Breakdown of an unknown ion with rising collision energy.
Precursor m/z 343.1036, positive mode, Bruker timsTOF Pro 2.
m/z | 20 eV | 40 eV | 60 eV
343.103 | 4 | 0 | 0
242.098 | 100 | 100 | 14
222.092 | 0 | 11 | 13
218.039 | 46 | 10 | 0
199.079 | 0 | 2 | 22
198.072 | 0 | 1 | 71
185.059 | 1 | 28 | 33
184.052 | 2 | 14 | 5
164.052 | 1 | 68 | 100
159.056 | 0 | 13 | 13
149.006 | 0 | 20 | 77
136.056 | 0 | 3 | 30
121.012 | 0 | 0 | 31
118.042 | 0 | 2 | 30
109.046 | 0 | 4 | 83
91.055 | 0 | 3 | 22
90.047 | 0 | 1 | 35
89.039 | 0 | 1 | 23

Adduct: [M+H]+
Fragments: 242.098 C15H13FNO+; 222.092 C15H12NO+; 218.039 C10H8N3OS+; 198.072 C13H9FN+; 149.006 C8H5OS+; 136.056 C8H7FN+; 109.046 C7H6F+
Formula: C17H15FN4OS
Smiles: Cc1cc(NC(=O)c2ccccc2CSc2nnc[nH]2)ccc1F
